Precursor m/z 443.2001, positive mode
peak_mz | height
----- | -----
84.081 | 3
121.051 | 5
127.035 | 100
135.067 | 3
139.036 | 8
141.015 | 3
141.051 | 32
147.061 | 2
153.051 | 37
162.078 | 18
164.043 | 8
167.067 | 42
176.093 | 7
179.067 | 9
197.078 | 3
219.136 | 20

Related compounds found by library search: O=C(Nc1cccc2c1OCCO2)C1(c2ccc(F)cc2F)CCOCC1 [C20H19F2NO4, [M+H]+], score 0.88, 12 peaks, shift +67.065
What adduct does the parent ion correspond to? [M+H]+
Which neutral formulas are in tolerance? C22H24F2N6O2 (-0.1 ppm), C11H26F4N8O6 (+3.8 ppm), C24H33ClF2OS (+4.4 ppm); 89 CHNOPSFCl formulas within 5 ppm
Candidate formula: C22H24F2N6O2
Annotate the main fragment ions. 219.136 C10H15N6+; 179.067 C11H9F2+; 167.067 C10H9F2+; 164.043 C10H6F2+; 162.078 C7H8N5+; 153.051 C9H7F2+; 141.051 C8H7F2+; 127.035 C7H5F2+
Which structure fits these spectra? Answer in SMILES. CC1CN(C(=O)C2(c3ccc(F)cc3F)CCOCC2)CCN1c1nccn2cnnc12
Instrument: Orbitrap ID-X
Collision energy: 60% (normalized)
